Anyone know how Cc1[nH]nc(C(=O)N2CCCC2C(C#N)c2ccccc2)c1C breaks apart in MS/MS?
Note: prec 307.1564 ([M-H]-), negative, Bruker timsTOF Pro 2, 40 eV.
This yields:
- (116.050,100) = C8H6N-
- (138.067,83) = C6H8N3O-
- (95.062,77) = C5H7N2-
- (142.065,29) = C10H8N-
- (120.056,13) = C6H6N3-
- (185.108,12) = C12H13N2-
- (178.098,6) = C9H12N3O-
- (150.066,6) = C7H8N3O-
- (190.102,5)
- (156.081,3) = C11H10N-
